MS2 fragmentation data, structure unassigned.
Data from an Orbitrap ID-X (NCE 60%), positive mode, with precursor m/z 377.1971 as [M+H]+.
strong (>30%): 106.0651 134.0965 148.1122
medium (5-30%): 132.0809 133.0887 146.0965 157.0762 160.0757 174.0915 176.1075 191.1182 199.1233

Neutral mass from [M+H]+: 377.1971 - 1.0073 = 376.1898 Da.
There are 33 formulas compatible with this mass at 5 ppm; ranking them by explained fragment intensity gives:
C22H24N4O2 -0.3 ppm, 100%
C19H25FN4O3 -3.3 ppm, 100%
C15H21FN10O +3.8 ppm, 100%
C20H29N2O3P -4.7 ppm, 100%
C17H25ClN8 +2.0 ppm, 95%
Result: C22H24N4O2 (-0.3 ppm, RDBE 13). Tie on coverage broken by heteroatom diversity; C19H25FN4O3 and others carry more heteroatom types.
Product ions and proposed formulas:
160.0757 C10H10NO+, loss of C12H15N3O
157.0762 C10H9N2+, loss of C12H16N2O2
148.1122 C10H14N+, loss of C12H11N3O2
146.0965 C10H12N+, loss of C12H13N3O2
134.0965 C9H12N+, loss of C13H13N3O2
133.0887 C9H11N+, loss of C13H14N3O2
106.0651 C7H8N+, loss of C15H17N3O2
So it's CN(C)c1cccc(CCc2nc(C3CC(=O)N(c4ccccc4)C3)no2)c1, which fits C22H24N4O2.
